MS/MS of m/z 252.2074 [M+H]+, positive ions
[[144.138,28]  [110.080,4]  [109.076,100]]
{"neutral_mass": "251.1998", "formula": "C14H25N3O", "fragments": "144.138 C8H18NO+; 109.076 C6H9N2+", "groups": "secondary amine; pyrazole", "smiles": "Cc1n[nH]c(C)c1CNCC1CCOC1C(C)C", "instrument": "Bruker timsTOF Pro 2", "collision_energy": "20 eV", "ccs": "242.2"}
